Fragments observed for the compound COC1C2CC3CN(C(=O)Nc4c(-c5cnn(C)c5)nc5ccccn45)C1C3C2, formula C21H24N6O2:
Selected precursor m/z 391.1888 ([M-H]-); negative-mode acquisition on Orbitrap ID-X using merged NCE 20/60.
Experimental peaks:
41.9981 2 CNO-
91.0297 3
116.0250 6
142.0405 2 C8H4N3-
181.0516 3 C10H5N4-
195.0546 2 C10H5N5-
196.0384 7
211.0621 3 C11H7N4O-
222.0419 3 C11H4N5O-
223.0495 28 C11H5N5O-
238.0729 34 C12H8N5O-
391.1888 100 C21H23N6O2-
